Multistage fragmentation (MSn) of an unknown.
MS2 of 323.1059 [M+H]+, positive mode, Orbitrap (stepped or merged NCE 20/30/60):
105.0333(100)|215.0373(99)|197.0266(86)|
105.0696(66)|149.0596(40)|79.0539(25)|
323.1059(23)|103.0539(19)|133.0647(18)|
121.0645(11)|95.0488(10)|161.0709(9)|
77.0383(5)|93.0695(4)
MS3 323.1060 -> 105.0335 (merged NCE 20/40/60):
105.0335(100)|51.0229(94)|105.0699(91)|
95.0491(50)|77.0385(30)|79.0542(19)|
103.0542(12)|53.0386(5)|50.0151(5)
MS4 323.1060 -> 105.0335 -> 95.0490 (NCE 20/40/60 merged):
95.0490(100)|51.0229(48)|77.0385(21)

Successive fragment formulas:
C15H19N2O4S+ -(C8H14N2O3S)-> C7H5O+
Chemical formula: C15H18N2O4S
Top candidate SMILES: O=S(=O)(Nc1cc(C(C)C)on1)c1cccc2c1OCCC2
State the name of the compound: N-[5-(propan-2-yl)-1,2-oxazol-3-yl]-3,4-dihydro-2H-1-benzopyran-8-sulfonamide
